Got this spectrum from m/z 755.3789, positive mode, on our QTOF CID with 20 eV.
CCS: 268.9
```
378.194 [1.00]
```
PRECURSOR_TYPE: [2M+H]+
Identify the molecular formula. C21H23N5O2
